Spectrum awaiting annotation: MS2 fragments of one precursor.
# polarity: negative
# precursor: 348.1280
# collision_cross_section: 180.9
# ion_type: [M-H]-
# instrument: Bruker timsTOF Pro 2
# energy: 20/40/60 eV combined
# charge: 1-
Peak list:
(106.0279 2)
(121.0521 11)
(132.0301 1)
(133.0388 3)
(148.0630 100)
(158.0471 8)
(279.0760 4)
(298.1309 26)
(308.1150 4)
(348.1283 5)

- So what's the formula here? C16H17F2N5O2
- Putative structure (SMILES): CCOc1cccc(CNc2ncnc3c2cnn3C)c1OC(F)F
